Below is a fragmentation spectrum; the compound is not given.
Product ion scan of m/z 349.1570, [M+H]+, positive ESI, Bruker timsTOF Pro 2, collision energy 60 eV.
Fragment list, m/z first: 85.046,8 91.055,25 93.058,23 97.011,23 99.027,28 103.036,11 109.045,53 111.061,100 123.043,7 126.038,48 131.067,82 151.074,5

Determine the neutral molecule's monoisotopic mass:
348.1483
Formula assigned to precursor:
C16H24F3N2OS+
Base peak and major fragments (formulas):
131.067 C7H9F2+, 123.043 C5H6F3+, 103.036 C5H5F2+, 91.055 C7H7+, 85.046 C5H6F+
What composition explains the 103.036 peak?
C5H5F2+
The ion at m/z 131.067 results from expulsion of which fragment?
C9H15FN2OS
What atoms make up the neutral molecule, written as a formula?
C16H23F3N2OS
Index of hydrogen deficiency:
5
What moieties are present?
amide, tertiary amine, thiophene, trifluoromethyl
Inferred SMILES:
CN(C)C(CNC(=O)C1CCCC(C(F)(F)F)C1)c1ccsc1
